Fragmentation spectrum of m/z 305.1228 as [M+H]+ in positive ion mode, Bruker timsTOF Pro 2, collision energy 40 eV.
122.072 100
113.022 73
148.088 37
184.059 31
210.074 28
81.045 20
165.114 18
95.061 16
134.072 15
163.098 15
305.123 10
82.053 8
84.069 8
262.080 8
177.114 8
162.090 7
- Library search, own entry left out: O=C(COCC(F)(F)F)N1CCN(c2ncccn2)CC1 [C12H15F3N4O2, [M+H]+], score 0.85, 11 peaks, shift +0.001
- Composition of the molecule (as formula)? C12H15F3N4O2
- Propose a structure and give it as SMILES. O=C(COCC(F)(F)F)N1CCN(c2cnccn2)CC1
